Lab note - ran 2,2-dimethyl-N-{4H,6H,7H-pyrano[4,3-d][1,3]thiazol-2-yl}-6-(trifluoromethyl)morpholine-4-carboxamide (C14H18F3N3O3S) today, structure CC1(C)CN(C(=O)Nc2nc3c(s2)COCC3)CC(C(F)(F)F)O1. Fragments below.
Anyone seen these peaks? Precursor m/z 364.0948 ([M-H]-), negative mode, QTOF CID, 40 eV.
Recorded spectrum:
> 112.077 0.02 (C6H10NO-)
> 125.018 0.12 (C5H5N2S-)
> 150.997 1.00 (C6H3N2OS-)
> 152.993 0.04
> 334.085 0.03 (C13H15F3N3O2S-)
